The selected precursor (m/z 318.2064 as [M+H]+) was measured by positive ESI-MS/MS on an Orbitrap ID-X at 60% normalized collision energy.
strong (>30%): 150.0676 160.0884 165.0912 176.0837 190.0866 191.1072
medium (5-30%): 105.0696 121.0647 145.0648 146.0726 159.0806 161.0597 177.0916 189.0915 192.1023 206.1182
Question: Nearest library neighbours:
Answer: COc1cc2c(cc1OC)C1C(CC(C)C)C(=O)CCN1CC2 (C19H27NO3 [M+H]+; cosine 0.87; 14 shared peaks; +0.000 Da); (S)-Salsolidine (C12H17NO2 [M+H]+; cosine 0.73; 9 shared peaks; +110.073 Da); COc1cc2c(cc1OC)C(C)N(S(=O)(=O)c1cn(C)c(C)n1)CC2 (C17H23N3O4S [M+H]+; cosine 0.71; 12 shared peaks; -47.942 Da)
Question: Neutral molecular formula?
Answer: C19H27NO3
Question: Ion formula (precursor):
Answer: C19H28NO3+
Question: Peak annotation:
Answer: 191.1072 C12H15O2+, 190.0866 C11H12NO2+, 176.0837 C11H12O2+, 165.0912 C10H13O2+, 160.0884 C11H12O+
Question: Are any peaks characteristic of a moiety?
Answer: 121.0647 = methoxybenzyl
Question: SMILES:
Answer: COc1cc2c(cc1OC)C1CC(=O)C(CC(C)C)CN1CC2
Question: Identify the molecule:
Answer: Tetrabenazine
